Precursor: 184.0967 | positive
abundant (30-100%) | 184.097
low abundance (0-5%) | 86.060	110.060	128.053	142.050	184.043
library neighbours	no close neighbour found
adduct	[M+H]+
formula	C9H13NO3
fragments	142.050 C6H8NO3+
smiles	Cc1nc(CC(C)C)oc1C(=O)O
instrument	Orbitrap ID-X
collision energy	20% (normalized)
